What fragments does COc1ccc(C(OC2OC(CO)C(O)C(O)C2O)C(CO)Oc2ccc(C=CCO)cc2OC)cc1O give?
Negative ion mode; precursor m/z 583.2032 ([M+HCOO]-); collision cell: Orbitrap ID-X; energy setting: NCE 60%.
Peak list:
59.0135/999 C2H3O2- | 71.0135/427 C3H3O2- | 85.0292/91 C4H5O2- | 89.0241/220 C3H5O3- | 95.0136/45 C5H3O2- | 101.0241/132 C4H5O3- | 113.0242/106 C5H5O3- | 119.0347/47 C4H7O4- | 146.0370/94 C9H6O2- | 149.0242/84 C8H5O3- | 161.0601/27 C10H9O2- | 162.0319/123 C9H6O3- | 164.0476/79 C9H8O3- | 179.0710/21 C10H11O3-
